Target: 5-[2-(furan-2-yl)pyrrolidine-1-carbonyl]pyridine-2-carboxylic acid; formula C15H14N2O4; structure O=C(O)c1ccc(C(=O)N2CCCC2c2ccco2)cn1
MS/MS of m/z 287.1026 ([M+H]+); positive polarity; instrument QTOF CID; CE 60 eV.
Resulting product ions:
#peak_mz, intensity
77.039, 100
79.054, 7
81.034, 21
89.039, 41
91.055, 98
93.071, 39
103.055, 81
116.050, 51
136.076, 13
168.081, 9
195.092, 11
211.087, 8
CCS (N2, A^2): 163.3
